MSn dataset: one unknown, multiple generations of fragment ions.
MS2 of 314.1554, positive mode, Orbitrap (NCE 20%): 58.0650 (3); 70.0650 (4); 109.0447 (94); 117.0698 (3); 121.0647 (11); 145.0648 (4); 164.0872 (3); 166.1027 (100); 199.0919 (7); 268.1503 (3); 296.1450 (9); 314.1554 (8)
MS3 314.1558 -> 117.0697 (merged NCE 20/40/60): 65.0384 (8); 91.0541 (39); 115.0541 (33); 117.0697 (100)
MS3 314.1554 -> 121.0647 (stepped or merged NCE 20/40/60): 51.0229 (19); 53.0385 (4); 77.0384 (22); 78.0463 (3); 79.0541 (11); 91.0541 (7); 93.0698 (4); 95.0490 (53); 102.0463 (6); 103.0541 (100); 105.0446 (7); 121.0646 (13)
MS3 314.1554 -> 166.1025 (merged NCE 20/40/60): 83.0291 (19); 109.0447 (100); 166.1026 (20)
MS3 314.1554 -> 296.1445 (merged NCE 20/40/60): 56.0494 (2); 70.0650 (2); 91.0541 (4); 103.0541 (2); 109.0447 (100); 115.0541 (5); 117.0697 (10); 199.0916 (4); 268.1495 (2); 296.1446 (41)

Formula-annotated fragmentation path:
C19H21FNO2+ -(C10H12FNO2)-> C9H9+
C19H21FNO2+ -(C11H12FNO)-> C8H9O+
C19H21FNO2+ -(C9H8O2)-> C10H13FN+
C19H21FNO2+ -(H2O)-> C19H19FNO+
ADDUCT	[M+H]+
FORMULA	C19H20FNO2
SMILES	O=C(C(CO)c1ccccc1)N(Cc1ccccc1F)C1CC1
